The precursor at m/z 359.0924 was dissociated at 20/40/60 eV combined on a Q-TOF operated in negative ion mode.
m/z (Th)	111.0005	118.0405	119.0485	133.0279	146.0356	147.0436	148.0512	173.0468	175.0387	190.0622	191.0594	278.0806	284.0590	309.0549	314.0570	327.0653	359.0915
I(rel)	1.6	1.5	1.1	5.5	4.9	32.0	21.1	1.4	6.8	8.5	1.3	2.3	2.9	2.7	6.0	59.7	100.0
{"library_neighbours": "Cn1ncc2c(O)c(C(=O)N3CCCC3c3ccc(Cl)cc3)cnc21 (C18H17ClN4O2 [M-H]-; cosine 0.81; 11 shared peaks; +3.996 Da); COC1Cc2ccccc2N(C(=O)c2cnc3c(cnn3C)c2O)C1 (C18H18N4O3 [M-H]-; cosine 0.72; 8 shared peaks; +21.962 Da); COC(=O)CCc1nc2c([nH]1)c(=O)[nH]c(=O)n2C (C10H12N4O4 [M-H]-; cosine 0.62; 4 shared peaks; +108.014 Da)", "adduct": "[M-H]-", "formula": "C17H17ClN4O3", "smiles": "c1cc(Cl)ccc1C(COC)NC(=O)c1cnc2c(cnn2C)c1O"}
